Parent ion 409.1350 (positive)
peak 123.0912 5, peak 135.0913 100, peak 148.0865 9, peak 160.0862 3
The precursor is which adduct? [M+H]+. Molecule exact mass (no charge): 408.1290. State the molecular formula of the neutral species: C18H24N4O3S2. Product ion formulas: 148.0865 C8H10N3+; 135.0913 C8H11N2+; 123.0912 C7H11N2+. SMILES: CN(C)c1ccc(CNC(=O)C2CCN(S(=O)(=O)c3cccs3)CC2)cn1. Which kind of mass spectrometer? Orbitrap ID-X. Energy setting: NCE 45.
